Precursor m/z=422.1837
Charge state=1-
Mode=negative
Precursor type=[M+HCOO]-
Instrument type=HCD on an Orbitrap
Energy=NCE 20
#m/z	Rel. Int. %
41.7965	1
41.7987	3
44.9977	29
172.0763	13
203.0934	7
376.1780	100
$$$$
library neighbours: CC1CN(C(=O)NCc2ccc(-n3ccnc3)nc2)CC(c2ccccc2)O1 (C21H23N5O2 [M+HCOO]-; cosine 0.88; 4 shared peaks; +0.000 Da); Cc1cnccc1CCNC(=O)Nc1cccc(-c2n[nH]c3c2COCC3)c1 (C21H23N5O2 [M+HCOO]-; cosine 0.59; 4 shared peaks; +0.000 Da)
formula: C21H23N5O2
precursor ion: C22H24N5O4-
fragments: 376.1780 C21H22N5O2-; 203.0934 C10H11N4O-; 172.0763 C11H10NO-
smiles: Cc1nc2c(cc1C(=O)NC(C)c1ccc3c(c1)CCC(=O)N3)c(C)nn2C
